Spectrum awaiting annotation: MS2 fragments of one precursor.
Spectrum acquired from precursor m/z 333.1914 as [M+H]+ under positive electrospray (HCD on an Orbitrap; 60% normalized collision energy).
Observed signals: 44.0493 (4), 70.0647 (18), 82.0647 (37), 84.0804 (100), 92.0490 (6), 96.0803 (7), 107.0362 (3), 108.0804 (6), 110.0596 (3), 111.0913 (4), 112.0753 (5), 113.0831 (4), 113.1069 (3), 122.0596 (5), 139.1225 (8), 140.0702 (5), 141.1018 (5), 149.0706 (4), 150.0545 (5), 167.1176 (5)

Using [M+H]+, the arithmetic 333.1914 - 1.0073 gives 332.1841 Da for M.
For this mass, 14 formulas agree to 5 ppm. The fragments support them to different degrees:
C11H25N8O2P +0.9 ppm, 100%
C17H24N4O3 -2.2 ppm, 100%
C10H21FN10O2 +2.5 ppm, 100%
C10H24N10OS -4.2 ppm, 96%
Candidate C17H24N4O3 preferred (-2.2 ppm, RDBE 8); candidates such as C11H25N8O2P achieve the same coverage only with more heteroatom kinds.
Identify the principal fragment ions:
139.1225 C8H15N2+, loss of C9H10N2O3
96.0803 C6H10N+, loss of C11H15N3O3
84.0804 C5H10N+, loss of C12H15N3O3; tetrahydropyridinium (piperidine type)
82.0647 C5H8N+, loss of C12H17N3O3
70.0647 C4H8N+, loss of C13H17N3O3
Fragmentation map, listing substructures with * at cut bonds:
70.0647 *CCCN(*)C
Structure: COc1cncc(C(=O)NC2CN(C3CCCN(C)C3=O)C2)c1C (C17H24N4O3).
